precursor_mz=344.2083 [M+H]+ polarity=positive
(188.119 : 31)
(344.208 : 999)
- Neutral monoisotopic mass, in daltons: 343.2008
- Composition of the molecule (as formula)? C18H25N5O2
- SMILES: CCCCN(C)C(=O)c1nc(-c2ccnc(N3CCCCC3)c2)no1
- What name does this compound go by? N-BUTYL-N-METHYL-3-[2-(PIPERIDIN-1-YL)PYRIDIN-4-YL]-1,2,4-OXADIAZOLE-5-CARBOXAMIDE
- Instrument: Orbitrap ID-X
- Which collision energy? NCE 20
